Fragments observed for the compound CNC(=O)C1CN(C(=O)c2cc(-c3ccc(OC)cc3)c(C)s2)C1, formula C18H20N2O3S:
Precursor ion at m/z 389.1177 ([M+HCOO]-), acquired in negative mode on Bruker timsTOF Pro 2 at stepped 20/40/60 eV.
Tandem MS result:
strong (>30%): 188.0295 [C11H8OS-] 203.0540 [C12H11OS-] 187.0222 [C11H7OS-] 343.1110 [C18H19N2O3S-]
weak (<5%): 108.0541 107.0488 [C7H7O-] 278.0986
CCS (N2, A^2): 258.1
